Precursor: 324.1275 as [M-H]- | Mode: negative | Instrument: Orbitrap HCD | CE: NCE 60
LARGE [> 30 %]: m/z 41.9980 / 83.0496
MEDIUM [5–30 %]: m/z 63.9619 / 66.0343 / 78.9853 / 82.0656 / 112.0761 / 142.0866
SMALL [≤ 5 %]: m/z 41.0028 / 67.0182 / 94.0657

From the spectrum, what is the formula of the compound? C16H23NO4S. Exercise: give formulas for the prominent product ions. 83.0496 C5H7O-, 78.9853 CH3O2S-, 41.9980 CNO-. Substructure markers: 41.9980 = cyanate. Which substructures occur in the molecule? amide; sulfone; benzene ring. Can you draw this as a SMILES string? Cc1ccc(CNC(=O)C2(C(C)C)COC2)cc1S(C)(=O)=O.
